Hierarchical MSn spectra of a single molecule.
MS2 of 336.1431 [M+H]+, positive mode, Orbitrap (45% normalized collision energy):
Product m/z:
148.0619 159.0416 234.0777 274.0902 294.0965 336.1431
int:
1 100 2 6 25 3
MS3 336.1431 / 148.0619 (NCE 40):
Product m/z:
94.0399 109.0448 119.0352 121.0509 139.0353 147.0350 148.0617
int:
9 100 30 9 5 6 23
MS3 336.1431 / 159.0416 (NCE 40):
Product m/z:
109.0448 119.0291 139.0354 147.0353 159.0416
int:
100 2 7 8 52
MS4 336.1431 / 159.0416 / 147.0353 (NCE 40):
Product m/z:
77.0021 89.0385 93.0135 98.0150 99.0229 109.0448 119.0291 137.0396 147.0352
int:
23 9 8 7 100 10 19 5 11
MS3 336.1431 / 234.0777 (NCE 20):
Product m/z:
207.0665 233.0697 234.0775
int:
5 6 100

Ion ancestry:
C16H17F3N5+, minus C10H11F3 gives C6H6N5+
C16H17F3N5+, minus C8H11N5 gives C8H6F3+
State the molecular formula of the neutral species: C16H16F3N5
Q: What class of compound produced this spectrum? Imidazopyrimidines / Purines and purine derivatives
State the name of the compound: Longdaysin
SMILES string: CC(C)n1cnc2c(NCc3cccc(C(F)(F)F)c3)ncnc21
